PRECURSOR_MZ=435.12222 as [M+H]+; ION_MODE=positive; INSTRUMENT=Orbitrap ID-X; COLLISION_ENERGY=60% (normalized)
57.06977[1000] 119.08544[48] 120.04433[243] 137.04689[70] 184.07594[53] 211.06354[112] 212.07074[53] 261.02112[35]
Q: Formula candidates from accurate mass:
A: C20H22N2O7S (+0.4 ppm), C18H22ClF3N4OS (-1.3 ppm), C13H17ClF2N10O3 (+1.8 ppm), C15H23ClF4N4O2S (-3.9 ppm), C11H21F3N8O3S2 (+4.4 ppm); 137 CHNOPSFCl formulas within 5 ppm
Q: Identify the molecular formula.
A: C20H22N2O7S
Q: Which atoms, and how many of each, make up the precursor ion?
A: C20H23N2O7S+
Q: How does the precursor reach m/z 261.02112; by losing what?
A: C7H14N2O3
Q: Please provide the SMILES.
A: CC(C)(C)C(=O)Oc1ccc(S(=O)(=O)Nc2ccccc2C(=O)NCC(=O)O)cc1
Q: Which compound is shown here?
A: Sivelestat
